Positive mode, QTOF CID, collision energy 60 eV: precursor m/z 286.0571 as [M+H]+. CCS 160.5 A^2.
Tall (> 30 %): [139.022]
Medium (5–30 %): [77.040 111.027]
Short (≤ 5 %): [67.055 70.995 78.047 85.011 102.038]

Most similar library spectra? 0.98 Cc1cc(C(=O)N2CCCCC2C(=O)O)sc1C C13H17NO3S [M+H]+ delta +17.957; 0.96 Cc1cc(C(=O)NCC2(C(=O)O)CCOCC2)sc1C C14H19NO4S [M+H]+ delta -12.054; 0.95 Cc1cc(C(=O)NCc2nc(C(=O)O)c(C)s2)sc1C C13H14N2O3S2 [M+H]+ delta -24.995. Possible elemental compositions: C8H12FNO9 (+0.8 ppm), C12H15NO3S2 (+1.7 ppm), C14H14Cl2FN (+3.8 ppm), C7H16ClN5OS2 (+4.7 ppm); 36 CHNOPSFCl formulas within 10 ppm. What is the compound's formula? C12H15NO3S2. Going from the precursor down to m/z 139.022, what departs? C5H9NO2S. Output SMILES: Cc1cc(C(=O)NC2(C(=O)O)CCSC2)sc1C.
